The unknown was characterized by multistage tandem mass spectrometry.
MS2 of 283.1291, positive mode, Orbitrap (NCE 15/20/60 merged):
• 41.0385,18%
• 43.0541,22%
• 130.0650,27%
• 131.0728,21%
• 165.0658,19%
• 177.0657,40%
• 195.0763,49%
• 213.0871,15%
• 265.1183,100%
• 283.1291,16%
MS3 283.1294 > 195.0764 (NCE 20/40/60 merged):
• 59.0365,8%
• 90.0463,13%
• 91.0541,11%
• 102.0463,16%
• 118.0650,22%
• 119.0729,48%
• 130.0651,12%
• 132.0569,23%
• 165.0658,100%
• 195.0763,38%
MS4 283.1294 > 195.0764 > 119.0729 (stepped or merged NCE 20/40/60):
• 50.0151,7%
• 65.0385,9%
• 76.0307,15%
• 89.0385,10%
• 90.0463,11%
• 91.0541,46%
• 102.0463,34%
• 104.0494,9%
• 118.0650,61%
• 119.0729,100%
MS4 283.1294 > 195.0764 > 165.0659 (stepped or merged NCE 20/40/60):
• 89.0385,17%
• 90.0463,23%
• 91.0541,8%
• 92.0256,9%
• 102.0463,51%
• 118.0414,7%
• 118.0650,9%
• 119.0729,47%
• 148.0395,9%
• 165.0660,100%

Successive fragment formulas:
C13H19N2O5+ -(C4H8O2)-> C9H11N2O3+ -(CH2NO3)-> C8H9N+
C13H19N2O5+ -(C4H8O2)-> C9H11N2O3+ -(CH2O)-> C8H9N2O2+
1. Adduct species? [M+H]+
2. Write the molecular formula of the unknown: C13H18N2O5
3. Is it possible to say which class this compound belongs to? Benzenoids > Benzene and substituted derivatives
4. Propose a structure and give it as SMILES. CC(C)C(=O)NC(CO)C(O)c1ccc([N+](=O)[O-])cc1
5. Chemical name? Corynecin III
